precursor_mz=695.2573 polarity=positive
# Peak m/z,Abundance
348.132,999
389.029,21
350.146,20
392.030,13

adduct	[2M+H]+
formula	C18H16F3N3O
precursor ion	C36H33F6N6O2+
fragments	348.132 C18H17F3N3O+
instrument	Bruker timsTOF Pro 2
collision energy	20 eV
ccs	249.7
